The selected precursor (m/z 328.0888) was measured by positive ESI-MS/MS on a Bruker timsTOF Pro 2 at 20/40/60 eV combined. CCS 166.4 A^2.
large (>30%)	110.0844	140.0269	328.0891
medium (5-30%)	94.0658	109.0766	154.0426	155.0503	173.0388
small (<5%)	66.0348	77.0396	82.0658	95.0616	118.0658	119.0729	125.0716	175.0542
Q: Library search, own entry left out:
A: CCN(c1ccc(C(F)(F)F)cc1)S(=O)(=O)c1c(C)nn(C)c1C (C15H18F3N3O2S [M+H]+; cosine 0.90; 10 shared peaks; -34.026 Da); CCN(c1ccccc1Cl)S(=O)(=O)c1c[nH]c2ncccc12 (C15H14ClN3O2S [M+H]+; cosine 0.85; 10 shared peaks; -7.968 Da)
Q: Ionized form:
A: [M+H]+
Q: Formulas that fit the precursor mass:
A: C14H18ClN3O2S (+2.1 ppm), C20H10FN3O (+2.2 ppm), C11H16ClF2N3O4 (+5.5 ppm); 72 CHNOPSFCl formulas within 10 ppm
Q: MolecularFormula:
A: C14H18ClN3O2S
Q: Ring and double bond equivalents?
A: 7
Q: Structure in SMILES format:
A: CCN(c1ccccc1Cl)S(=O)(=O)c1c(C)nn(C)c1C
Q: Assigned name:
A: N-(2-chlorophenyl)-N-ethyl-1,3,5-trimethyl-1H-pyrazole-4-sulfonamide
